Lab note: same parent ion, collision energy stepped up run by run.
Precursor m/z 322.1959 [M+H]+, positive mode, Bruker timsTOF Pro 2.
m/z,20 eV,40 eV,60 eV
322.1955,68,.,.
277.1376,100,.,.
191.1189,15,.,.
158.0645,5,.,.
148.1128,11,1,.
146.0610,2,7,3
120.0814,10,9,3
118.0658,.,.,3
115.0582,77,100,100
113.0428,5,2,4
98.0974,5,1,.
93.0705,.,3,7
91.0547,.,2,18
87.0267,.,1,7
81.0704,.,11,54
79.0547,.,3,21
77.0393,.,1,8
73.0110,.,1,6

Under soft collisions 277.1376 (C15H21N2OS+) leads; under hard collisions 115.0582 (C6H11S+) leads.
Annotate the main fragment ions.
277.1376 C15H21N2OS+, 191.1189 C11H15N2O+, 148.1128 C10H14N+, 120.0814 C8H10N+, 115.0582 C6H11S+, 91.0547 C7H7+, 81.0704 C6H9+, 79.0547 C6H7+
Assigned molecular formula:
C17H27N3OS
Name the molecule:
1-({4-[(dimethylamino)methyl]phenyl}methyl)-3-[(2-methylthiolan-2-yl)methyl]urea
Predicted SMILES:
c1(CNC(=O)NCC2(C)CCCS2)ccc(CN(C)C)cc1
